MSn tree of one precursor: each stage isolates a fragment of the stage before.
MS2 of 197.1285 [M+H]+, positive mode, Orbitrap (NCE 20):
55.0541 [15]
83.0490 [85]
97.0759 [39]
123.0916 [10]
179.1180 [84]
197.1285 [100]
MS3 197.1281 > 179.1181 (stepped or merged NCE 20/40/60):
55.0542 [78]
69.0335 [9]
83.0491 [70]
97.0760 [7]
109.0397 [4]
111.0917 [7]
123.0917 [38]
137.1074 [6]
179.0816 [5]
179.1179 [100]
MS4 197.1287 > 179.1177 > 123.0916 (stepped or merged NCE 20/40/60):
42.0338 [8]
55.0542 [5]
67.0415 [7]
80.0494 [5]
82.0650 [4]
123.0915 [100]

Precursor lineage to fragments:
C10H17N2O2+ -(H2O)-> C10H15N2O+ -(C3H4O)-> C7H11N2+
FORMULA: C10H16N2O2
SMILES: CC(C(=O)O)C(C)n1nc(C)cc1C
